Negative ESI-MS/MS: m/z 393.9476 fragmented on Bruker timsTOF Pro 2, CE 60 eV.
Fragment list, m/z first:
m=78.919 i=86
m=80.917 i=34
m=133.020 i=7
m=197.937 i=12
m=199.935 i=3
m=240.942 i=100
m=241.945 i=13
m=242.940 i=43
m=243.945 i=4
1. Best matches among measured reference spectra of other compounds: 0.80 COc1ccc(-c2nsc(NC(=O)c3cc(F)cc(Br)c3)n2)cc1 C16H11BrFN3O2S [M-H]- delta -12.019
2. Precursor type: [M-H]-
3. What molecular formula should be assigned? C15H8BrF2N3OS
4. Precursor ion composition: C15H7BrF2N3OS-
5. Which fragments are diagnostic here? 78.919 = bromide
6. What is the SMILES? O=C(Nc1nc(-c2ccc(F)cc2)ns1)c1cc(F)cc(Br)c1
